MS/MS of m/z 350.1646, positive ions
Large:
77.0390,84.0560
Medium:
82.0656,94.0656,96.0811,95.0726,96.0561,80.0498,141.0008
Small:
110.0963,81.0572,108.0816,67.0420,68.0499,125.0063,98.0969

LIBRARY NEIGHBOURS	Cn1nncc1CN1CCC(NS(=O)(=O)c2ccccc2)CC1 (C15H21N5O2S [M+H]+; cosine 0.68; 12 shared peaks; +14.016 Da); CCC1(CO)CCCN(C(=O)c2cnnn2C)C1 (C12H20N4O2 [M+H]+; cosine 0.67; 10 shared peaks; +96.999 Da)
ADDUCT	[M+H]+
FORMULA	C16H23N5O2S
PRECURSOR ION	C16H24N5O2S+
GROUPS	secondary amine; sulfonamide; benzene ring; piperidine
SMILES	Cn1nncc1CNCC1CCN(S(=O)(=O)c2ccccc2)CC1
NAME	{[1-(benzenesulfonyl)piperidin-4-yl]methyl}[(1-methyl-1H-1,2,3-triazol-5-yl)methyl]amine
INSTRUMENT	Bruker timsTOF Pro 2
COLLISION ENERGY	60 eV
CCS	177.0
